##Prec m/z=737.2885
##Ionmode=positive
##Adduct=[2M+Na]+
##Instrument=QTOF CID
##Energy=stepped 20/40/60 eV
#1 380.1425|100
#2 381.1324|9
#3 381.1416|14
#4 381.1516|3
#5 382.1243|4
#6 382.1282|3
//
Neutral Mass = 357.1511
Formula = C19H23N3O2S
